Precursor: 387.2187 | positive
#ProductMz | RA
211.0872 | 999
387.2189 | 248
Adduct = [M+H]+
Formula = C24H26N4O
Precursor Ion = C24H27N4O+
Smiles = c1(CN2CCN(C(=O)c3cn(CCCC#N)c4ccccc34)CC2)ccccc1
Name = 4-[3-(4-benzylpiperazine-1-carbonyl)-1H-indol-1-yl]butanenitrile
Instrument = Bruker timsTOF Pro 2
Collision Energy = 20 eV
Ccs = 195.3
